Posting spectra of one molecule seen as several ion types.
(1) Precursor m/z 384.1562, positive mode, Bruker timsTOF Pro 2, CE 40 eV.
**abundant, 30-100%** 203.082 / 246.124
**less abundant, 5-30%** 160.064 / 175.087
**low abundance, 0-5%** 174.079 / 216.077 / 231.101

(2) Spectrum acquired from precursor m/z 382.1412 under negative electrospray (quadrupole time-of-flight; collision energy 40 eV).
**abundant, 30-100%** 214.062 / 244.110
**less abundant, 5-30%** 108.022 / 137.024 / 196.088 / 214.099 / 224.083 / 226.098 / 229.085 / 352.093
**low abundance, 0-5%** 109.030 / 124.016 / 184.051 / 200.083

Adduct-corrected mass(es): 383.1489 from 384.1562 as [M+H]+; 383.1485 from 382.1412 as [M-H]-.
FORMULA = C20H21N3O5
FRAGMENTS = from the [M+H]+ precursor, 246.124 C13H16N3O2+; 203.082 C11H11N2O2+; 175.087 C10H11N2O+; 160.064 C9H8N2O+
SMILES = CC1C(=O)Nc2cc(C(=O)NCCOc3ccc4c(c3)OCO4)ccc2N1C
NAME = N-[2-(1,3-dioxaindan-5-yloxy)ethyl]-1,2-dimethyl-3-oxo-1,2,3,4-tetrahydroquinoxaline-6-carboxamide
